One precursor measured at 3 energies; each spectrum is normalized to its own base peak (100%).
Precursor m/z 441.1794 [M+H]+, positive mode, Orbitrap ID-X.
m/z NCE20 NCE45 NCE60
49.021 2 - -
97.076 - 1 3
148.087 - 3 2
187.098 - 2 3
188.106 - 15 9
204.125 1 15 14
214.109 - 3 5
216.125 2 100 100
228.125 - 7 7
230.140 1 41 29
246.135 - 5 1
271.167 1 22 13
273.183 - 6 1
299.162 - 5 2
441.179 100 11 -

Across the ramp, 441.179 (C22H26ClN6O2+) is the base peak at the low end and 216.125 (C11H14N5+) at the high end.
- Key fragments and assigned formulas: 271.167 C14H19N6+, 230.140 C12H16N5+, 216.125 C11H14N5+, 204.125 C10H14N5+
- What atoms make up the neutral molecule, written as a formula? C22H25ClN6O2
- Tentative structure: Cc1cc(C)n(-c2cc(N3CCN(C(=O)COc4ccc(Cl)cc4)CC3)nc(C)n2)n1
